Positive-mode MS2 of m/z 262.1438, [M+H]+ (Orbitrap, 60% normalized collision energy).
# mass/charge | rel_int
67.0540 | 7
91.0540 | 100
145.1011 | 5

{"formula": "C15H19NO3", "rdbe": "7", "smiles": "CN(CC(=O)O)C(=O)C1(c2ccccc2)CCCC1"}
